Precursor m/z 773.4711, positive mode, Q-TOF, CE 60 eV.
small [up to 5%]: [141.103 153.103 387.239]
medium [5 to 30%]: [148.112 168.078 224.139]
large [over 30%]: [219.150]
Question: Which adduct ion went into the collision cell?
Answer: [2M+H]+
Question: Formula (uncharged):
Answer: C21H30N4O3
Question: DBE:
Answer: 9
Question: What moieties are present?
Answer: amide, tertiary amine, benzene ring
Question: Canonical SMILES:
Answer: Cc1cc(C)c(NC(=O)CN(C)CC(=O)Nc2cc(C(C)(C)C)no2)c(C)c1
